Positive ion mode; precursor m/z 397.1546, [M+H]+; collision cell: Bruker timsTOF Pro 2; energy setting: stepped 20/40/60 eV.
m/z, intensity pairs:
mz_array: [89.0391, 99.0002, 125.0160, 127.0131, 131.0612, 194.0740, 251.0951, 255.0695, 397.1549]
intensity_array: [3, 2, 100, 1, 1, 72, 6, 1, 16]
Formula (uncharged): C20H21ClN6O. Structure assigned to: 1-[(4-chlorophenyl)methyl]-N-[(1-phenyl-1H-1,2,3,4-tetrazol-5-yl)methyl]pyrrolidine-2-carboxamide. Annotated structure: O=C(NCc1nnnn1-c1ccccc1)C1CCCN1Cc1ccc(Cl)cc1.
